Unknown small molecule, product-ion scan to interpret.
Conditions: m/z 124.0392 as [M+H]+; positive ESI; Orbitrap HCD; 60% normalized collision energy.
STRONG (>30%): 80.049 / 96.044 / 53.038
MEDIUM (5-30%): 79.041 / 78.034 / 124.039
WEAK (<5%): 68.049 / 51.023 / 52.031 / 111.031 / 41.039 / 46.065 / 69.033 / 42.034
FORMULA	C6H5NO2
NP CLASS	Alkaloids > Nicotinic acid alkaloids
SMILES	O=C(O)c1ccncc1
NAME	Isonicotinic acid
MAIN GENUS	Arabidopsis
